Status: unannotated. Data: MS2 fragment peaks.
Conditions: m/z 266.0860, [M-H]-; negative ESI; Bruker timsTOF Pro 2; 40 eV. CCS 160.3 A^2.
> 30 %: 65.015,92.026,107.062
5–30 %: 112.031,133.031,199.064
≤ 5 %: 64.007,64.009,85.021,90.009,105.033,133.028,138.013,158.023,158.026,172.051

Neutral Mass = 267.0932
Formula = C11H11F2N5O
Rdbe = 8
Smiles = O=C(Nc1cnn(C(F)F)c1)c1cc(C2CC2)[nH]n1
Name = 5-cyclopropyl-N-[1-(difluoromethyl)-1H-pyrazol-4-yl]-1H-pyrazole-3-carboxamide
